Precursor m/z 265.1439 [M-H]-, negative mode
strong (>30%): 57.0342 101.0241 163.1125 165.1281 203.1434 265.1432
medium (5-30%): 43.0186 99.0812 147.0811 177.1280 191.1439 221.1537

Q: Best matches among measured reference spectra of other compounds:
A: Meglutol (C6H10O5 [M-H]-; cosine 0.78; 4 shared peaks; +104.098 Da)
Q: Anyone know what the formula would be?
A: C15H22O4
Q: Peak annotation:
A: 203.1434 C14H19O-; 163.1125 C11H15O-; 57.0342 C3H5O-
Q: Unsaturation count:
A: 5
Q: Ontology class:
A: Lipids and lipid-like molecules > Prenol lipids > Diterpenoids
Q: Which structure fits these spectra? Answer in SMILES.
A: CC1C(=O)CC2C3C(O)CC(C(=O)O)C12CC3(C)C
Q: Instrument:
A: Orbitrap ID-X
Q: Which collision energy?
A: NCE 45
